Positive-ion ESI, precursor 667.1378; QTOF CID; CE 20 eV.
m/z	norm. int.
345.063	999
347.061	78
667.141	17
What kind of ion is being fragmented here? [2M+Na]+. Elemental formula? C13H14N4O4S. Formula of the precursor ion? C26H28N8NaO8S2+.
